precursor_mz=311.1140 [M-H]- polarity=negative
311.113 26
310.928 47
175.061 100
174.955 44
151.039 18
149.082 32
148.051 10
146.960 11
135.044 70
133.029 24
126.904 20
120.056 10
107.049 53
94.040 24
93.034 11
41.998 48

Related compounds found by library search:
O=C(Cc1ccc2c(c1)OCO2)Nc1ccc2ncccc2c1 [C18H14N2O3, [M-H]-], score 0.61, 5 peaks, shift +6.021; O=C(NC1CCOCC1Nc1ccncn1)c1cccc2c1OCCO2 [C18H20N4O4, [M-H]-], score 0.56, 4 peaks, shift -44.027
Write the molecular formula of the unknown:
C16H16N4O3
Which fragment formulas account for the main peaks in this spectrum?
175.061 C8H7N4O-, 135.044 C8H7O2-, 107.049 C7H7O-
m/z 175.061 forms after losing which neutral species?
C8H8O2
Functional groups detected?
amide; benzene ring; pyrimidine
Proposed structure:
O1COc2ccc(CC(=O)N3CC(Nc4ccncn4)C3)cc21
Instrument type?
Orbitrap ID-X
Energy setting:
NCE 30
